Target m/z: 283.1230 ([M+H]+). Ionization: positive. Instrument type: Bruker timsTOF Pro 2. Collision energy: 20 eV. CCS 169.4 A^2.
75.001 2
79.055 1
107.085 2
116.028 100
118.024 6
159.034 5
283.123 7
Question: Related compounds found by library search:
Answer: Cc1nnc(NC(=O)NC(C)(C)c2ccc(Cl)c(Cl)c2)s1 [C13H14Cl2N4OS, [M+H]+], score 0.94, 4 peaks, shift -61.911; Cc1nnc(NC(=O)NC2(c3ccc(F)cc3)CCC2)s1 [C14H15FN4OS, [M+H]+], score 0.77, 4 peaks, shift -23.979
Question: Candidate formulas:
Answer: C13H24Cl2O2 (+1.4 ppm), C12H18N4O2S (+2.4 ppm), C9H16F6N2O (-3.4 ppm), C11H22O6S (+7.1 ppm), C14H19ClN2O2 (+7.9 ppm); 25 CHNOPSFCl formulas within 10 ppm
Question: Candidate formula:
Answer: C12H18N4O2S
Question: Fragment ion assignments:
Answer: 159.034 C4H7N4OS+, 116.028 C3H6N3S+
Question: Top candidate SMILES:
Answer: n1nc(C)sc1NC(=O)NC1CC2CC(CO)CC21
Question: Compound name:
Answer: rac-3-[(1R,5R,6S)-3-(hydroxymethyl)bicyclo[3.2.0]heptan-6-yl]-1-(5-methyl-1,3,4-thiadiazol-2-yl)urea
